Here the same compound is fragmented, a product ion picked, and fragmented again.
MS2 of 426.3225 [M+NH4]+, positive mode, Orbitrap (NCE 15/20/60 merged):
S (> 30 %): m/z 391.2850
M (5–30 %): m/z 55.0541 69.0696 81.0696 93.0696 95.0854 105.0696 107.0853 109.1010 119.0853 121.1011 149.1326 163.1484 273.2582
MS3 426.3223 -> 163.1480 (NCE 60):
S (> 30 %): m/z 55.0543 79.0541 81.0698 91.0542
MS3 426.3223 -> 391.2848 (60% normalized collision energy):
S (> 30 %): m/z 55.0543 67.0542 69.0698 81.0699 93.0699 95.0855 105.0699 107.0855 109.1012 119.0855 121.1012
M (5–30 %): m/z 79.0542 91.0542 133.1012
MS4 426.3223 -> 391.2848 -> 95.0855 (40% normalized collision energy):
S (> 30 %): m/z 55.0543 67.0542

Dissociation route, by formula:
C24H44NO5+ -(C12H25NO5)-> C12H19+
C24H44NO5+ -(H5NO)-> C24H39O4+ -(C17H28O4)-> C7H11+
Q: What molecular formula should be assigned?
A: C24H40O5
Q: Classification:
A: Diterpenoids
Q: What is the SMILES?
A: C=C1CCC2C(C)(C)C(O)CCC2(C)C1CCC(C)CCOC(=O)CCC(=O)O
